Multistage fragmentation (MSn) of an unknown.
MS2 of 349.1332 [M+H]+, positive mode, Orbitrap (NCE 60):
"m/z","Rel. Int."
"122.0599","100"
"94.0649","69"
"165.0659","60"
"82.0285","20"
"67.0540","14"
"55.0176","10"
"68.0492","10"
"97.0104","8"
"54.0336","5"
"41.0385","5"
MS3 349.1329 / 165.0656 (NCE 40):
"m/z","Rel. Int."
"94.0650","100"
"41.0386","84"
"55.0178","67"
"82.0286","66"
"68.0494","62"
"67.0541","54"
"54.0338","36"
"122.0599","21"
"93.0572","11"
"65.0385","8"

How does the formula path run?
C16H21N4O3S+, minus C8H12N2OS gives C8H9N2O2+
FORMULA: C16H20N4O3S
SMILES: CC(Cc1ccsc1)NC(=O)NCc1cn(C2CC2)c(=O)[nH]c1=O
